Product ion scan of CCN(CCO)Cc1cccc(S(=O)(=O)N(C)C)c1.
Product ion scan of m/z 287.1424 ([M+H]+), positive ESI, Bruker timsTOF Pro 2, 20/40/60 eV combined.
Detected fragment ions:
91.054 [1.00] / 287.143 [0.84] / 198.059 [0.23] / 155.017 [0.21] / 269.132 [0.13] / 88.076 [0.08] / 65.039 [0.08] / 165.114 [0.04] / 150.092 [0.03] / 72.081 [0.02]
